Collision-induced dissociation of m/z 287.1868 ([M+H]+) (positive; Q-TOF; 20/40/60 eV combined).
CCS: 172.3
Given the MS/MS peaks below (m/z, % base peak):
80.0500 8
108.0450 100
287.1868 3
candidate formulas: C16H22N4O (+0.6 ppm), C16H30S2 (+2.2 ppm), C11H22F4N4 (+5.1 ppm), C10H24F2N4O3 (-7.4 ppm); 11 CHNOPSFCl formulas within 10 ppm
formula: C16H22N4O
fragments: 108.0450 C6H6NO+; 80.0500 C5H6N+
smiles: c1cc(C(=O)N(C)c2cc(C3CCCCC3)[nH]n2)n(C)c1
